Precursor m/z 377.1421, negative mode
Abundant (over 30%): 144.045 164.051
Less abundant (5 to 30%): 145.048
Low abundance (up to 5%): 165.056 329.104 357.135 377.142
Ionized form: [M-H]-
Monoisotopic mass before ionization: 378.1492
Candidate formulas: C21H19FN4O2 (+0.5 ppm), C16H25F2N2O4P (-6.9 ppm), C17H25ClF2N2O3 (-7.4 ppm); 112 CHNOPSFCl formulas within 10 ppm
Proposed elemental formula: C21H19FN4O2
Best-matching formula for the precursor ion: C21H18FN4O2-
Interpreted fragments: 329.104 C19H13N4O2-, 164.051 C9H7FNO-, 144.045 C9H6NO-
In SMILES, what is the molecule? Cc1ccccc1-c1cc(NC(=O)c2cc3c(cc2F)NC(=O)CC3)n(C)n1
Which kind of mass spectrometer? Bruker timsTOF Pro 2
Which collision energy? 40 eV
Collision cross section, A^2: 212.8
